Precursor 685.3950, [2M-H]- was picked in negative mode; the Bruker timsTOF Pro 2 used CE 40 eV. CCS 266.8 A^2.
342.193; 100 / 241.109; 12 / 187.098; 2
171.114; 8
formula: C18H25N5O2
precursor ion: C36H49N10O4-
fragments: 342.193 C18H24N5O2-, 241.109 C13H13N4O-, 171.114 C8H15N2O2-
rdbe: 9
name: 2,2-dimethyl-N-(2-{[(5-methyl-1H-1,2,4-triazol-3-yl)(phenyl)methyl]carbamoyl}ethyl)propanamide
smiles: Cc1nc(C(NC(=O)CCNC(=O)C(C)(C)C)c2ccccc2)n[nH]1
